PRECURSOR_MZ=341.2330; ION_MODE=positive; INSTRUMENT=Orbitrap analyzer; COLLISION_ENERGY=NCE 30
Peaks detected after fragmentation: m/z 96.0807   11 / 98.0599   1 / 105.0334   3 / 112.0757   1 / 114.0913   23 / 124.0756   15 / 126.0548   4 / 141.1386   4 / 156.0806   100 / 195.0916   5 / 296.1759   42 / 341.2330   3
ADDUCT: [M+H]+
FORMULA: C20H28N4O
SMILES: CN(C)C1CCCN(CC(=O)NCCc2cccc3cccnc23)C1
